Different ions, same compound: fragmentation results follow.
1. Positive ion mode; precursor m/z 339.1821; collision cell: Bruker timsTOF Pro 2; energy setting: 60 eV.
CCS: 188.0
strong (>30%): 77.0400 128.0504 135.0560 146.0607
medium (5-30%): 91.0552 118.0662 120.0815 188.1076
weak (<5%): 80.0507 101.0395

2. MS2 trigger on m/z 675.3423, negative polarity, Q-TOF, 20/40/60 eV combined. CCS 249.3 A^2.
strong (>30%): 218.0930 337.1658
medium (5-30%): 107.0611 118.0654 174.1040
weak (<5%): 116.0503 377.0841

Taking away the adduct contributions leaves 338.1748 from 339.1821 as [M+H]+, 338.1748 from 675.3423 as [2M-H]-.
1. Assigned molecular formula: C19H22N4O2
2. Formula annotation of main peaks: from the [2M-H]- precursor, 337.1658 C19H21N4O2-, 218.0930 C11H12N3O2-, 174.1040 C10H12N3-, 118.0654 C8H8N-, 107.0611 C6H7N2-
3. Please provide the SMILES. O=C(NCCCC(=O)N1CCc2ccccc21)c1cc(C2CC2)[nH]n1
